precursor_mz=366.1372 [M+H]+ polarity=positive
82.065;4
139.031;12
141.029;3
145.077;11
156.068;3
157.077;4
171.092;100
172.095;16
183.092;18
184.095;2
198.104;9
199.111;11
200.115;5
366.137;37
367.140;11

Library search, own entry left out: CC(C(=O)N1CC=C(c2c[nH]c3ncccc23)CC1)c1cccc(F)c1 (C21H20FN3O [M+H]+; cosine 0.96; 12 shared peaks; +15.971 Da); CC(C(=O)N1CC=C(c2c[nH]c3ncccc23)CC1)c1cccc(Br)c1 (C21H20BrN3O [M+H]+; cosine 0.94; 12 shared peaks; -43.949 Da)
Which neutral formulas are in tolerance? C16H17F2N5O3 (-0.1 ppm), C13H22Cl2FN7 (+0.4 ppm), C21H20ClN3O (+1.2 ppm), C14H17ClFN9 (+5.4 ppm), C10H24FN3O8S (+8.5 ppm); 89 CHNOPSFCl formulas within 10 ppm
Give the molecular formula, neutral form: C21H20ClN3O
Interpreted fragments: 183.092 C12H11N2+; 171.092 C11H11N2+; 139.031 C8H8Cl+
Structural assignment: CC(C(=O)N1CC=C(c2c[nH]c3ncccc23)CC1)c1cccc(Cl)c1
Substance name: 2-(3-chlorophenyl)-1-(4-{1H-pyrrolo[2,3-b]pyridin-3-yl}-1,2,3,6-tetrahydropyridin-1-yl)propan-1-one
MS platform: Bruker timsTOF Pro 2
CE: 40 eV
CCS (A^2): 187.1
